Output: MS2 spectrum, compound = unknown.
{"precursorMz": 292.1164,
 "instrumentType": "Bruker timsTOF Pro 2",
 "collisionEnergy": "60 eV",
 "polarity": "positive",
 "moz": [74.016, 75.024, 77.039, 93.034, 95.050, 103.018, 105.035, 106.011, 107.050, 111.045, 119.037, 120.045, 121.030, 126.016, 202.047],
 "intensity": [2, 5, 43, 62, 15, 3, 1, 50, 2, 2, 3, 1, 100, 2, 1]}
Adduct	[M+H]+
Formula	C13H16F3NO3
Groups	amide, alcohol, benzene ring, trifluoromethyl
Smiles	CCC(O)COc1ccc(C(=O)NCC(F)(F)F)cc1
Name	4-[(2S)-2-hydroxybutoxy]-N-(2,2,2-trifluoroethyl)benzamide
